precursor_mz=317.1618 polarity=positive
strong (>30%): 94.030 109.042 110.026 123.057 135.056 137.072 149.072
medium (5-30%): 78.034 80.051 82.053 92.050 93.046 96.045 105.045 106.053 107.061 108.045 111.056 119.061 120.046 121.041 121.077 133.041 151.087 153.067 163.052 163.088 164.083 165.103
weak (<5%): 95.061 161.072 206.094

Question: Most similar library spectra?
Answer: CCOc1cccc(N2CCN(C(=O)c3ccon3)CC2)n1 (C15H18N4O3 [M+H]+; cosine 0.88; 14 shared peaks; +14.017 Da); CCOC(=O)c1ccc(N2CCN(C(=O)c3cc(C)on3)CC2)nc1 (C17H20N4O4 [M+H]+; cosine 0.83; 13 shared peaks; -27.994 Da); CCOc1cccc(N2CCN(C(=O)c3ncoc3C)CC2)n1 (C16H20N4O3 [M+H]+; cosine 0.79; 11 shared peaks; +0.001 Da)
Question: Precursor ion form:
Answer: [M+H]+
Question: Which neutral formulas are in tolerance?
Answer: C16H20N4O3 (+3.1 ppm), C16H20F4N2 (-5.5 ppm), C10H21N8O2P (+6.4 ppm); 35 CHNOPSFCl formulas within 10 ppm
Question: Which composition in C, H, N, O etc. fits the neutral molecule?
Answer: C16H20N4O3
Question: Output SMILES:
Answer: O(CC)c1cccc(N2CCN(C(=O)c3cc(C)on3)CC2)n1
Question: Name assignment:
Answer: 1-(6-ethoxypyridin-2-yl)-4-(5-methyl-1,2-oxazole-3-carbonyl)piperazine
Question: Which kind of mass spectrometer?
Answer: Bruker timsTOF Pro 2
Question: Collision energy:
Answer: 60 eV
Question: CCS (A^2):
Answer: 172.2
